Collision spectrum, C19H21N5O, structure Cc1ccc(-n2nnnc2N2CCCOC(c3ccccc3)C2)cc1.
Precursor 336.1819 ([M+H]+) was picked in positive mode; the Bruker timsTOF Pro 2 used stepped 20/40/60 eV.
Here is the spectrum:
308.1763: 100%; 160.0873: 50%; 147.0794: 44% = C10H11O+; 146.0727: 43%; 188.1186: 26%; 222.1153: 26%; 131.0613: 21%; 249.1262: 18%; 132.0704: 18%; 233.1071: 18%; 221.1077: 15%; 145.0740: 14%; 91.0542: 14% = C7H7+; 133.0735: 13%; 250.1337: 13%; 336.1824: 12% = C19H22N5O+; 248.1189: 11%; 105.0675: 7%; 172.0878: 7%
